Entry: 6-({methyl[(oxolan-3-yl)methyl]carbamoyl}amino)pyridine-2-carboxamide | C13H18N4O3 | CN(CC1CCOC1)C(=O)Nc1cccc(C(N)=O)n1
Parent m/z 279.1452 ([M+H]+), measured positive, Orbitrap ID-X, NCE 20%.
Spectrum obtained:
LOW (below 5%): [142.086 [C7H12NO2+]	165.030]
MID (5-30%): [83.049 [C5H7O+]	279.146 [C13H19N4O3+]]
HIGH (above 30% of base peak): [116.107 [C6H14NO+]	164.046 [C7H6N3O2+]]
